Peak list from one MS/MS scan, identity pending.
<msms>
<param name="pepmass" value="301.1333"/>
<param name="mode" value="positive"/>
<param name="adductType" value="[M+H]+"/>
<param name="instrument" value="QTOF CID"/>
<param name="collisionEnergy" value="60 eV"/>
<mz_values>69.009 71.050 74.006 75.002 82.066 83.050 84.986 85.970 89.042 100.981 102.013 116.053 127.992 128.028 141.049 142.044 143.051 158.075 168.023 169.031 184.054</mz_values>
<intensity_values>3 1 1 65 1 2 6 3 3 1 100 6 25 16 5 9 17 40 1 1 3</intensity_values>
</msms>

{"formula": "C12H20N4O3S", "smiles": "CC(C)(C)c1nnc(NC(=O)NC2(CO)CCOC2)s1"}
